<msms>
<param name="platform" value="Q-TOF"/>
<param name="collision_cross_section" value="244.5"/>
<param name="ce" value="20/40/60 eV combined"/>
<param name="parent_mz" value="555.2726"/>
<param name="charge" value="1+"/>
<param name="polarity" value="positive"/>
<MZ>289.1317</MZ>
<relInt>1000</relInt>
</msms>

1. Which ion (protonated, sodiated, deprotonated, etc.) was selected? [2M+Na]+
2. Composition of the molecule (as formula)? C17H18N2O
